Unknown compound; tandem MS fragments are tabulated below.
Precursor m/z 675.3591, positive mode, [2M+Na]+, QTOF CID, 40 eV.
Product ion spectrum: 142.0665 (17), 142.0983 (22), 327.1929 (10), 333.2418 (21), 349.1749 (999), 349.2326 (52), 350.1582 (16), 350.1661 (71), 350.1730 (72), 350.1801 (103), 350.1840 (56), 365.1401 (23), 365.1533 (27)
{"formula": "C17H22N6O", "groups": "amide; pyridine; pyrrolidine", "smiles": "CN(C)c1ccncc1C(=O)NCC1CCCN1c1cccnn1"}
